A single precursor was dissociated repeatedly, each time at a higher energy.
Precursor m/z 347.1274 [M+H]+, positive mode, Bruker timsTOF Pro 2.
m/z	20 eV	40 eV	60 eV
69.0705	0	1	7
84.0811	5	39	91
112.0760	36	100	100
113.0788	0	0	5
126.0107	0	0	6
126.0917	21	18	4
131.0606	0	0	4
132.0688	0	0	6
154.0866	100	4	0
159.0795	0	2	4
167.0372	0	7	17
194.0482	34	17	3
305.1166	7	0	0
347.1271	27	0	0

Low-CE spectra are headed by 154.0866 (C8H12NO2+); high-CE spectra are headed by 112.0760 (C6H10NO+).
Q: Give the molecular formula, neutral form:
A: C17H19ClN4O2
Q: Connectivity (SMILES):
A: CC(=O)N1CCCC(C(=O)Nc2cccc(Cl)c2-n2cccn2)C1
